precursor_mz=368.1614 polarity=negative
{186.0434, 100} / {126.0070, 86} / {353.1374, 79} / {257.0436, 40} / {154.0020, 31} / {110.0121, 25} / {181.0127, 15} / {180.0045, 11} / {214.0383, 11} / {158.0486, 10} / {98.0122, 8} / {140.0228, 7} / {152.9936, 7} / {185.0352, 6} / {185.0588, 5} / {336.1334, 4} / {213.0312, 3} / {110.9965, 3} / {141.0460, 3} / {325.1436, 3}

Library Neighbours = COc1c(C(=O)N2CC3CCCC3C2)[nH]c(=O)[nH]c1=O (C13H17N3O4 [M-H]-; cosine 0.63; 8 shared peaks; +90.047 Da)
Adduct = [M-H]-
Candidate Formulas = C20H23N3O4 (-0.5 ppm), C14H24N7O3P (+2.3 ppm), C20H26ClF2NO (+4.3 ppm), C12H28ClN7O2S (-7.3 ppm), C15H29ClFN3O2S (+9.1 ppm); 66 CHNOPSFCl formulas within 10 ppm
Formula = C20H23N3O4
Smiles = COc1c(C(=O)N2CC3(CCCCC3)C2c2ccccc2)[nH]c(=O)[nH]c1=O
Instrument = Bruker timsTOF Pro 2
Collision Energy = 40 eV
Ccs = 193.3
